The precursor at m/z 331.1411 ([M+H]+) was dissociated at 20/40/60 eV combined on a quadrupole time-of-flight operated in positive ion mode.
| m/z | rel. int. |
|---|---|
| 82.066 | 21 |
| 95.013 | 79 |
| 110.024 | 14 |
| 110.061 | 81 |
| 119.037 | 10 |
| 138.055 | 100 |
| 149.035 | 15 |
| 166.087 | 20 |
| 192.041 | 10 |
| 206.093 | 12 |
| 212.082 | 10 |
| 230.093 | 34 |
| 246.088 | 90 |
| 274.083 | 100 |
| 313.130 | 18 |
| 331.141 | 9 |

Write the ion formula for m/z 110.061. C6H8NO+
Formula: C16H18N4O4
What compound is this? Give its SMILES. O=C(NCc1noc(-c2ccco2)n1)C1(C(=O)NC2CC2)CCC1
Give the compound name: N1-cyclopropyl-N'1-{[5-(furan-2-yl)-1,2,4-oxadiazol-3-yl]methyl}cyclobutane-1,1-dicarboxamide
